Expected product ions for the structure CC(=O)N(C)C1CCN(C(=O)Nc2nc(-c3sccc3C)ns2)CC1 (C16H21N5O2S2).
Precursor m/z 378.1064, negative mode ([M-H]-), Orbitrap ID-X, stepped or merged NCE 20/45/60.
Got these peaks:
MZ 41.998 INT 35 [CNO-], MZ 57.975 INT 22, MZ 72.045 INT 76 [C3H6NO-], MZ 109.011 INT 20, MZ 137.018 INT 30, MZ 150.067 INT 89 [C7H8N3O-], MZ 181.109 INT 162, MZ 223.120 INT 999, MZ 378.106 INT 570 [C16H20N5O2S2-]
